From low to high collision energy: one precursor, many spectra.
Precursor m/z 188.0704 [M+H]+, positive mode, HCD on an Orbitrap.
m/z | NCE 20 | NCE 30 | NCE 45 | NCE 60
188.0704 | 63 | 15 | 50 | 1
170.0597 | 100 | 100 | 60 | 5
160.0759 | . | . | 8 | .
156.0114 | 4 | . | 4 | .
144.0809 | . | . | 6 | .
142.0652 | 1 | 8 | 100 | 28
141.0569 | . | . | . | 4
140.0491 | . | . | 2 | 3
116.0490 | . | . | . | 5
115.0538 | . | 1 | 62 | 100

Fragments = 170.0597 C11H8NO+, 142.0652 C10H8N+
Formula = C11H9NO2
Smiles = Cc1ccc2cccc(C(=O)O)c2n1
